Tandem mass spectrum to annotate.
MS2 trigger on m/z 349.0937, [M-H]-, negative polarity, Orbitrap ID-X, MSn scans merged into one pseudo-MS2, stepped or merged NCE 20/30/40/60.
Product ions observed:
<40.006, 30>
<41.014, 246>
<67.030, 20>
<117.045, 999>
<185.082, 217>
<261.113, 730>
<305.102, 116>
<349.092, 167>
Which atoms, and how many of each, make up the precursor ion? C18H13N4O4-
What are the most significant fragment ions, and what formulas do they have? 305.102 C17H13N4O2-; 261.113 C16H13N4-
What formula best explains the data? C18H14N4O4
Calculate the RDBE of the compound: 14
Deduced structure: O=C(O)c1cccc(Nc2ccnc(Nc3cccc(C(=O)O)c3)n2)c1
